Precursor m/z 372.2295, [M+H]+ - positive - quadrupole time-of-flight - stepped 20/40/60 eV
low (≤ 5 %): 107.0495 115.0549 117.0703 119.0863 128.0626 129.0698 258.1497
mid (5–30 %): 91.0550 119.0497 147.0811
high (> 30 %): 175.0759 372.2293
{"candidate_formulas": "C19H34NO4P (-0.9 ppm), C15H35Cl2N5O (+1.0 ppm), C13H34ClN7OS (-3.2 ppm), C21H29N3O3 (+3.6 ppm), C21H32ClF2N (+8.3 ppm); 41 CHNOPSFCl formulas within 10 ppm", "formula": "C21H29N3O3", "fragments": "175.0759 C11H11O2+; 119.0497 C8H7O+; 91.0550 C7H7+", "diagnostic_ions": "91.0550 = benzyl/tropylium", "rdbe": "9", "smiles": "CCN1CCN(C2CCN(C(=O)c3cccc(C4CCOC4)c3)CC2)C1=O"}
